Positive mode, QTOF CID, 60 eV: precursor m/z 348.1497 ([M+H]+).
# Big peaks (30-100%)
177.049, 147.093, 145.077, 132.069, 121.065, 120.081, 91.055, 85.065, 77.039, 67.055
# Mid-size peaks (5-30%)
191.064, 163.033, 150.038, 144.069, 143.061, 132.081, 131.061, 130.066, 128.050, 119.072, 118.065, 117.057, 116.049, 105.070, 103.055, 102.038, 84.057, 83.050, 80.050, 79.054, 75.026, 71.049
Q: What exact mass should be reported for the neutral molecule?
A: 347.1416
Q: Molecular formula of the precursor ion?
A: C16H22N5O2S+
Q: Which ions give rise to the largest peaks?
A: 103.055 C8H7+, 102.038 C4H8NS+, 91.055 C7H7+, 85.065 C5H9O+, 83.050 C5H7O+, 77.039 C6H5+, 71.049 C4H7O+, 67.055 C5H7+
Q: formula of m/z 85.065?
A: C5H9O+
Q: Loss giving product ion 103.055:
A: C8H15N5O2S
Q: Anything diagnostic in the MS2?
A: 77.039 = phenyl
Q: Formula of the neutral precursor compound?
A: C16H21N5O2S
Q: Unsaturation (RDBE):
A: 9
Q: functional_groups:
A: amide; thioether; benzene ring
Q: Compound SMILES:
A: C(=O)(CSc1nnnn1-c1cc(C)ccc1C)NCC1CCCO1
